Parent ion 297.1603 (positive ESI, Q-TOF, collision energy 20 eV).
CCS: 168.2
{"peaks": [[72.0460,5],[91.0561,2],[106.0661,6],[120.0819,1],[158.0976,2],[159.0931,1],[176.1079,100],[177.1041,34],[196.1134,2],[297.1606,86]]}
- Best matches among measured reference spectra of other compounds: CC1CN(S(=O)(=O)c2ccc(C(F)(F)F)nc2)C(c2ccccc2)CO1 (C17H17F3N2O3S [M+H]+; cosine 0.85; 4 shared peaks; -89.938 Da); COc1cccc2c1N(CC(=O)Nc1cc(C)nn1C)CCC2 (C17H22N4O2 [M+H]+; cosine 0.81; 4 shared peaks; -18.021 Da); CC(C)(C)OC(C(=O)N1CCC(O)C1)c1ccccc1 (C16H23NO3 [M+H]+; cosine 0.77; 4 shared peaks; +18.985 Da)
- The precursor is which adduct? [M+H]+
- Candidate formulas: C13H23F3N2S (-1.3 ppm), C18H20N2O2 (+1.8 ppm), C8H18F2N8O2 (+3.2 ppm), C16H25O3P (-3.7 ppm); 24 CHNOPSFCl formulas within 10 ppm
- Molecular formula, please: C18H20N2O2
- What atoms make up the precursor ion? C18H21N2O2+
- Which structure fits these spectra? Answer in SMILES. O=C(CN1CCOCC1c1ccccc1)Nc1ccccc1
- Substance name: N-phenyl-2-(3-phenylmorpholin-4-yl)acetamide
